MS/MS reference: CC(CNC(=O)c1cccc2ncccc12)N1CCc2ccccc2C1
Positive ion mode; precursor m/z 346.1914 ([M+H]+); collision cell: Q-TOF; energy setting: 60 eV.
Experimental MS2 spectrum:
101.039(6),
128.050(100),
156.045(25)
CCS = 186.2
